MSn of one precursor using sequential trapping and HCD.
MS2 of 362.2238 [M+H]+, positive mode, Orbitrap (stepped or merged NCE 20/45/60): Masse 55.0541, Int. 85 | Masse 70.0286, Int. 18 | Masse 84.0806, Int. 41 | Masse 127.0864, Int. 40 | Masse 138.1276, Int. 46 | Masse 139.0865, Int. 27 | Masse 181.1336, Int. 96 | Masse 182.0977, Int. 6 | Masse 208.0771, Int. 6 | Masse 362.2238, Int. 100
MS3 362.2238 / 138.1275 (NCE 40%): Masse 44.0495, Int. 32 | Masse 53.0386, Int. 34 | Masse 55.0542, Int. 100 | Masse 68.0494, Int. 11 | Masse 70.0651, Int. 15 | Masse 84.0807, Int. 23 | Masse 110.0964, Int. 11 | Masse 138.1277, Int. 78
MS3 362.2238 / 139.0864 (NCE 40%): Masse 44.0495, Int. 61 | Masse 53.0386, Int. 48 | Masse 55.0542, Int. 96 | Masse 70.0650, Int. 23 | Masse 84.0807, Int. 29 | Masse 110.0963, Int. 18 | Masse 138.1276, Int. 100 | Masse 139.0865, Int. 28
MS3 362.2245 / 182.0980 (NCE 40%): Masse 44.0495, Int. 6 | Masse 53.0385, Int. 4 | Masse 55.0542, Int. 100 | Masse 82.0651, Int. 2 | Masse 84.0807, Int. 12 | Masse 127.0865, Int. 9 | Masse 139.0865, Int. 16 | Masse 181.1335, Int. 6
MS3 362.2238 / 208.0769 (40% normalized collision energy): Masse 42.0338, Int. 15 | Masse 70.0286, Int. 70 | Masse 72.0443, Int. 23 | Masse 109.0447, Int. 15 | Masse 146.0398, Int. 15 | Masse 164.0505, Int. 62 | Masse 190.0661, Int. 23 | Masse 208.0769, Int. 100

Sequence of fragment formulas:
C20H29FN3O2+, minus C11H13FN2O2 gives C9H16N+
C20H29FN3O2+, minus C13H18FNO gives C7H11N2O+
C20H29FN3O2+, minus C10H16N2O gives C10H13FNO+
C20H29FN3O2+, minus C9H18N2 gives C11H11FNO2+
1. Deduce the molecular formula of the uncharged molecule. C20H28FN3O2
2. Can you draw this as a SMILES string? O=C(NC1CCN(CC2CC2)CC1)N1CCOC(c2cccc(F)c2)C1
